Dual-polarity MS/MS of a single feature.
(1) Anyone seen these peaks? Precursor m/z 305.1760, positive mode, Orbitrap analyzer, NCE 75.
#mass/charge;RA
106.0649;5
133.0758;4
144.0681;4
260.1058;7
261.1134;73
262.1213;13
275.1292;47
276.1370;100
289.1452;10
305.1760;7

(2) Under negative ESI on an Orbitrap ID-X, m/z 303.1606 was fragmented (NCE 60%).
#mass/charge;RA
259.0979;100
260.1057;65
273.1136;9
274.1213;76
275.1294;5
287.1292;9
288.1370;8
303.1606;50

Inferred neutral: 304.1687 from 305.1760 as [M+H]+; 304.1679 from 303.1606 as [M-H]-
FORMULA: C19H20N4
FRAGMENTS: from the [M-H]- precursor, 287.1292 C18H15N4-, 274.1213 C17H14N4-, 273.1136 C17H13N4-, 260.1057 C16H12N4-, 259.0979 C16H11N4-
SMILES: CCCc1nc2c(C)cc(-c3nc4ccccc4n3C)cc2[nH]1
